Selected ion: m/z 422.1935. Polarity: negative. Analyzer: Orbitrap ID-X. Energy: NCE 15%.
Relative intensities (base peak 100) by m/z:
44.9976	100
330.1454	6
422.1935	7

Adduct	[M+HCOO]-
Candidate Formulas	C11H29ClFN7O4 (-0.2 ppm), C19H27N3O5 (+0.6 ppm), C14H28ClF4N5 (-4.3 ppm), C17H32FN3OS2 (-4.7 ppm); 29 CHNOPSFCl formulas within 5 ppm
Formula	C19H27N3O5
Fragments	330.1454 C17H20N3O4-; 44.9976 CHO2-
Smiles	O=C1CC(CNC(=O)NCCC(=O)OCC)CN1c1ccc(OCC)cc1
